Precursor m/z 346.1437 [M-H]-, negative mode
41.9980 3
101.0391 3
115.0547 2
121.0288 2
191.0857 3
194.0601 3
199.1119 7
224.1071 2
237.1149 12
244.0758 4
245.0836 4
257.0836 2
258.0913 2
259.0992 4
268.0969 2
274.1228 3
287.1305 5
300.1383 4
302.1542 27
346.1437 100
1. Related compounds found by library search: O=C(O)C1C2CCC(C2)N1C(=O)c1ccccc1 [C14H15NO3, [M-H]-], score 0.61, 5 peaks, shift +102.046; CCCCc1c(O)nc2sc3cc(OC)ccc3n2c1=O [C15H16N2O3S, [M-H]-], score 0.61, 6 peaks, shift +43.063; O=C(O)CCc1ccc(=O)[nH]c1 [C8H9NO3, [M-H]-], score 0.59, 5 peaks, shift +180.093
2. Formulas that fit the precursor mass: C14H25N3O5S (-1.5 ppm), C10H21F4N7S (-1.6 ppm), C22H21NO3 (-3.4 ppm), C18H17N7O (+4.4 ppm); 30 CHNOPSFCl formulas within 5 ppm
3. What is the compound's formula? C22H21NO3
4. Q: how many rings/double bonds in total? 13
5. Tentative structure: CCCCc1c(O)[nH]c(-c2ccccc2)c(C(=O)c2ccccc2)c1=O
6. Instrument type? Orbitrap ID-X
7. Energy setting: stepped or merged NCE 20/45/60
